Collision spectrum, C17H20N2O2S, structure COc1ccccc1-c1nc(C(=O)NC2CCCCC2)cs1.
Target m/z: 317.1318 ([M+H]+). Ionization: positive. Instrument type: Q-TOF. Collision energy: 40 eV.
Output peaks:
strong (>30%): 218.028
medium (5-30%): 146.061 190.033
weak (<5%): 119.050 137.006 163.022 175.009 203.004 217.044 236.039
CCS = 178.9
